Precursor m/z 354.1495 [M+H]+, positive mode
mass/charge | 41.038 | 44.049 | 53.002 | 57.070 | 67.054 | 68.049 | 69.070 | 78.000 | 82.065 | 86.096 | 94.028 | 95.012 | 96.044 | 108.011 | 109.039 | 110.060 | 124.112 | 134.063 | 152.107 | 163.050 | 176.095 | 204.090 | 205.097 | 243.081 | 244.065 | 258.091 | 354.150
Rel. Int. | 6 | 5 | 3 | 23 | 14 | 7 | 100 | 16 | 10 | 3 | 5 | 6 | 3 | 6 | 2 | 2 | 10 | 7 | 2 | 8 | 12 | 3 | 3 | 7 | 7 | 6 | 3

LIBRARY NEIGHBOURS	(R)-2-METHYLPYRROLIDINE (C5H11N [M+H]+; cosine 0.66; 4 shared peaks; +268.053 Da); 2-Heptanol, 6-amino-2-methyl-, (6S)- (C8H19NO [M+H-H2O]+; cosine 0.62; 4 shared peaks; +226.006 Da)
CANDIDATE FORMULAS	C9H20F5N7S (+0.3 ppm), C13H21F6NO3 (-1.0 ppm), C16H23N3O4S (+3.7 ppm), C11H21ClF5N5 (+4.7 ppm); 33 CHNOPSFCl formulas within 5 ppm
FORMULA	C16H23N3O4S
DIAGNOSTIC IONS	57.070 = butyl cation
SMILES	CCCCN(C)S(=O)(=O)c1cc(-c2nnc(C3CCCC3)o2)co1
INSTRUMENT	Orbitrap ID-X
COLLISION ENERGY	NCE 60%
